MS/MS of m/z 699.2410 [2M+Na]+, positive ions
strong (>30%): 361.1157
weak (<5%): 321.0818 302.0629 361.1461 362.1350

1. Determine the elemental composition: C19H18N2O4
2. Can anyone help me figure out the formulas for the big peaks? 361.1157 C19H18N2NaO4+
3. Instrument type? Bruker timsTOF Pro 2
4. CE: stepped 20/40/60 eV
5. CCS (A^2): 259.1
